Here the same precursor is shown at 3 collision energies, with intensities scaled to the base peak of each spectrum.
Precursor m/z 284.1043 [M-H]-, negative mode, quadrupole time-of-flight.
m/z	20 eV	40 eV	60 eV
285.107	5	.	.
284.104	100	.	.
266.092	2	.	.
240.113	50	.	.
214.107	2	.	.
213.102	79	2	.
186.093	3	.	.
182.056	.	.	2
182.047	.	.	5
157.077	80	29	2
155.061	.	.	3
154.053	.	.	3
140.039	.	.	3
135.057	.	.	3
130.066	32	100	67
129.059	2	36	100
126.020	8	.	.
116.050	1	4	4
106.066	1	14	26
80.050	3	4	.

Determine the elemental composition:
C15H15N3O3
Predicted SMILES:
C1(NC(=O)c2cnn(-c3ccccc3C)c2)(C(=O)O)CC1
